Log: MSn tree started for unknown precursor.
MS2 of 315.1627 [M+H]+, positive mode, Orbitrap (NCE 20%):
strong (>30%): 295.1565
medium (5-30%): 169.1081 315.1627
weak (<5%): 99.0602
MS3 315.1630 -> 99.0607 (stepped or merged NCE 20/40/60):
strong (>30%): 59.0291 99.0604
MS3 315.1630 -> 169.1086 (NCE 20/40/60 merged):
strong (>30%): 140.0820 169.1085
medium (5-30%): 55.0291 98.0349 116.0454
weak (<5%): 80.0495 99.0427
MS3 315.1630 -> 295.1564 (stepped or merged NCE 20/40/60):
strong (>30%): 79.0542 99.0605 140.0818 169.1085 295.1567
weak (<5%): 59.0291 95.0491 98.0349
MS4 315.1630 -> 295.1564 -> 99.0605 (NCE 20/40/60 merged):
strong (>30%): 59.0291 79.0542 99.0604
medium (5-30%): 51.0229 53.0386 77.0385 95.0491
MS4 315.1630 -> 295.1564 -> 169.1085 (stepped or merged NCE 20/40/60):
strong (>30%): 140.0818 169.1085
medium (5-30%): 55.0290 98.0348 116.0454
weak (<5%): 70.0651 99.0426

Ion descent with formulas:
C14H21F2N4O2+ -(C8H13FN4O2)-> C6H8F+
C14H21F2N4O2+ -(C7H8F2O)-> C7H13N4O+
C14H21F2N4O2+ -(FH)-> C14H20FN4O2+ -(C8H12N4O2)-> C6H8F+
C14H21F2N4O2+ -(FH)-> C14H20FN4O2+ -(C7H7FO)-> C7H13N4O+
{"formula": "C14H20F2N4O2", "smiles": "O=C(C1CCC(F)(F)CC1)N1CCCC(c2nc(=O)[nH][nH]2)C1"}
